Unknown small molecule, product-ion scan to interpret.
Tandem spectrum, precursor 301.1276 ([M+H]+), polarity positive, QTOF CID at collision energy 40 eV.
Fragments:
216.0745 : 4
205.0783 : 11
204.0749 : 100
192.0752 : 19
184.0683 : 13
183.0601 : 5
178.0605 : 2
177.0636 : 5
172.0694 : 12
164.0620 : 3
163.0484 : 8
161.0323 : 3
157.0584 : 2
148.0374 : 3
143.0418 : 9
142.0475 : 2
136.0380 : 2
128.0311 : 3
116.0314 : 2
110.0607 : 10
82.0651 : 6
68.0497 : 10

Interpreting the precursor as [M+H]+ gives M = 301.1276 - 1.0073, i.e. 300.1203 Da.
Accurate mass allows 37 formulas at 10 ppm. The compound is C13H15F3N4O (+1.8 ppm, 7 rings plus double bonds).
Proposed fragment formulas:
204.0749 C8H9F3N3+, loss of C5H7NO
192.0752 C7H9F3N3+, loss of C6H7NO
184.0683 C8H8F2N3+, loss of C5H8FNO
163.0484 C6H6F3N2+, loss of C7H10N2O
143.0418 C6H5F2N2+, loss of C7H11FN2O
110.0607 C6H8NO+, loss of C7H8F3N3
68.0497 C4H6N+, loss of C9H10F3N3O
Explained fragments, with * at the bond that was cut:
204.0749 *CN(C)c1nc(C)cc(C(F)(F)F)n1
192.0752 *N(C)c1nc(C)cc(C(F)(F)F)n1
163.0484 *c1nc(C)cc(C(F)(F)F)n1
110.0607 *Cc1c(C)noc1C
Note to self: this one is Cc1cc(C(F)(F)F)nc(N(C)Cc2c(C)noc2C)n1, C13H15F3N4O.
